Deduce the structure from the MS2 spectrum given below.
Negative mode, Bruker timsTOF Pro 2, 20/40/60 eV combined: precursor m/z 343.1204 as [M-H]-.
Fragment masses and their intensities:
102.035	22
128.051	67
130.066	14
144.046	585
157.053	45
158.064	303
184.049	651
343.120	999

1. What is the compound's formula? C20H16N4O2
2. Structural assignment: O=C(Cn1ccc(=O)c2ccccc21)Nc1ccc(-c2cc[nH]n2)cc1
